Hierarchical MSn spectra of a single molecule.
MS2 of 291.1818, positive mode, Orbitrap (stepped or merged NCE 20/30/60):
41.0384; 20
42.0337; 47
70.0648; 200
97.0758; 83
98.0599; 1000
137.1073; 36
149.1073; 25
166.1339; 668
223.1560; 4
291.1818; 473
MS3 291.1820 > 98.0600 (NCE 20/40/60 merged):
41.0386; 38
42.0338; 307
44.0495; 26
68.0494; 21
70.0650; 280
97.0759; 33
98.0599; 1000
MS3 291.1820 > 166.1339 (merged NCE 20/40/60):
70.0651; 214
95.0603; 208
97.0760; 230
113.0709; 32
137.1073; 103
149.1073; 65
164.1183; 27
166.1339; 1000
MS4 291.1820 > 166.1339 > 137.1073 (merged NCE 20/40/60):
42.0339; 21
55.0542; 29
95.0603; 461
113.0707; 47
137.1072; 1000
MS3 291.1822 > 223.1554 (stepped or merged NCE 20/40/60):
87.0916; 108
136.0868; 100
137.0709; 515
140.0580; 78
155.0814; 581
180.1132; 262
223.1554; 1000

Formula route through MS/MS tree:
C15H23N4O2+ -(C10H15N3O)-> C5H8NO+
C15H23N4O2+ -(C6H7NO2)-> C9H16N3+ -(CH3N)-> C8H13N2+
C15H23N4O2+ -(C4H4O)-> C11H19N4O+
1. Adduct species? [M+H]+
2. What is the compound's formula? C15H22N4O2
3. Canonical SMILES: Cc1cc(C2CCCN(C(=O)C3CCC(=O)N3C)C2)n[nH]1
